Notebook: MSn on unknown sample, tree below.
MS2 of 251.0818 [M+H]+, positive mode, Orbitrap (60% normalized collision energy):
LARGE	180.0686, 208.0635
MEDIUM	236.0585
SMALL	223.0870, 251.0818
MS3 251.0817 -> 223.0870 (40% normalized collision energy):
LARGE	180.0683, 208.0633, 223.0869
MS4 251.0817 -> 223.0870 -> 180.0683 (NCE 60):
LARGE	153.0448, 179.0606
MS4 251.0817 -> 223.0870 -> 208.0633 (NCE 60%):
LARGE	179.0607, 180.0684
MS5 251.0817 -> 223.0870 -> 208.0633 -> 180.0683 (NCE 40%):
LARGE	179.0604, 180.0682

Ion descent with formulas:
C15H11N2O2+ -(CO)-> C14H11N2O+ -(C2H3O)-> C12H8N2+
C15H11N2O2+ -(CO)-> C14H11N2O+ -(CH3)-> C13H8N2O+ -(CO)-> C12H8N2+
Composition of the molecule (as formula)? C15H10N2O2
What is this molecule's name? 9-Methoxycanthin-6-one
Give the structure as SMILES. COc1ccc2c3ccnc4ccc(=O)n(c2c1)c43
